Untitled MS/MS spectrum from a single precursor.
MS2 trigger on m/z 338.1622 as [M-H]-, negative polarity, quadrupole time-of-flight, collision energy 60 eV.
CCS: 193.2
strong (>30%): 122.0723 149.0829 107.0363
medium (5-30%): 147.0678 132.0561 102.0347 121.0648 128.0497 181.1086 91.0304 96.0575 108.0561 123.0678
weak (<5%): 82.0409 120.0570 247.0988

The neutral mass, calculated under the [M-H]- assumption, is 338.1622 + 1.0073 = 339.1695 Da.
Of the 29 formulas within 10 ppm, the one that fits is C18H21N5O2 (-0.1 ppm, RDBE 11).
Sub-formulas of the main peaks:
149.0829 C7H9N4-, loss of C11H11NO2
147.0678 C7H7N4-, loss of C11H13NO2
132.0561 C7H6N3-, loss of C11H14N2O2
128.0497 C9H6N-, loss of C9H14N4O2
122.0723 C6H8N3-, loss of C12H12N2O2
107.0363 C4H3N4-, loss of C14H17NO2
102.0347 C7H4N-, loss of C11H16N4O2
Explained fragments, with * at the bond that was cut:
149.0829 *C1CC(c2nc(C)n[nH]2)N(*)C1
147.0678 *C1CC(c2nc(C)n[nH]2)N(*)C1
128.0497 *CCc1ccc(C#N)cc1
102.0347 *c1ccc(C#N)cc1
Structure: COC1CC(c2nc(C)n[nH]2)N(C(=O)CCc2ccc(C#N)cc2)C1 (C18H21N5O2).
